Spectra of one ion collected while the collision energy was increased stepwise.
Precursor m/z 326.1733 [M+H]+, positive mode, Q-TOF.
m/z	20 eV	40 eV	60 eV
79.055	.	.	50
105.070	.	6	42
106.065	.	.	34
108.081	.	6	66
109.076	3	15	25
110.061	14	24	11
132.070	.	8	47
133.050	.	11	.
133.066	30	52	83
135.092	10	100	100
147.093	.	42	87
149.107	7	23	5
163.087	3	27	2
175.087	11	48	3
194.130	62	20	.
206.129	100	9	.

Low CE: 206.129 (C11H16N3O+) most intense. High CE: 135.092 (C8H11N2+) most intense.
FRAGMENTS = 206.129 C11H16N3O+; 194.130 C10H16N3O+; 175.087 C10H11N2O+; 163.087 C9H11N2O+; 149.107 C9H13N2+; 147.093 C9H11N2+; 135.092 C8H11N2+; 133.050 C6H5N4+
FORMULA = C16H19N7O
SMILES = Cc1c(C2C(CNc3nccnc3C#N)CC(=O)N2C)cnn1C
